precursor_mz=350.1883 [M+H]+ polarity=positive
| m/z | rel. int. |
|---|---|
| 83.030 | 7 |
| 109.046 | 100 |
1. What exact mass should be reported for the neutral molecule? 349.1802
2. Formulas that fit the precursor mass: C15H25F2N3O4 (-0.8 ppm), C18H24FN3O3 (+2.4 ppm), C15H28ClF4NO (+4.2 ppm), C26H23N (-5.8 ppm), C18H27ClF3N (+7.5 ppm); 39 CHNOPSFCl formulas within 10 ppm
3. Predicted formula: C18H24FN3O3
4. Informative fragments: 109.046 = fluorobenzyl
5. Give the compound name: methyl 3-({cyclopropyl[(2-fluorophenyl)methyl]carbamoyl}amino)piperidine-1-carboxylate
6. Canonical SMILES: COC(=O)N1CCCC(NC(=O)N(Cc2ccccc2F)C2CC2)C1
7. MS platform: Bruker timsTOF Pro 2
8. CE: 60 eV
9. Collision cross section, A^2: 175.3
